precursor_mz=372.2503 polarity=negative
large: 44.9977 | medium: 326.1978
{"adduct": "[M+HCOO]-", "formula": "C17H33N3O3", "smiles": "CC(C)N1CCC(C(=O)NCC(C)(O)CN2CCOCC2)CC1", "instrument": "Orbitrap ID-X", "collision_energy": "NCE 15/20/60 merged"}
